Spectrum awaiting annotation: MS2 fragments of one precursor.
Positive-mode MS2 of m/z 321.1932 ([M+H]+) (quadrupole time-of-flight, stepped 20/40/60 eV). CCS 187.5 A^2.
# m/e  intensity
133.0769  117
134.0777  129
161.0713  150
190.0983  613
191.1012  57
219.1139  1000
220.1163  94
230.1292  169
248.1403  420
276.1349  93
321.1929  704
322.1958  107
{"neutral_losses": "C2H7N (dimethylamine or ethylamine) to 276.1349", "formula": "C16H24N4O3", "smiles": "O1C(C)CN(c2ccc(C(=O)NCC(=O)NCC)cn2)CC1C"}
